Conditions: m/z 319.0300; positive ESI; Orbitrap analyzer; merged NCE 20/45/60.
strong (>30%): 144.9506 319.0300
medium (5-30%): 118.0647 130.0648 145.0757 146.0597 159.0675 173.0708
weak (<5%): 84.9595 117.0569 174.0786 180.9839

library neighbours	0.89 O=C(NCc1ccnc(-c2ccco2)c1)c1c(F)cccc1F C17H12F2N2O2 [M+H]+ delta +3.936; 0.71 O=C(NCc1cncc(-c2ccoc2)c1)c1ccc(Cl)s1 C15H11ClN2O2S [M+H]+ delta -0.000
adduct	[M+H]+
neutral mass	318.0230
candidate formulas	C15H11ClN2O2S (-0.8 ppm), C13H7FN4O3S (+1.4 ppm), C13H5ClF2N6 (-1.6 ppm), C17H12Cl2O2 (+4.1 ppm); 45 CHNOPSFCl formulas within 5 ppm
formula	C15H11ClN2O2S
smiles	O=C(NCc1ccnc(-c2ccco2)c1)c1ccc(Cl)s1
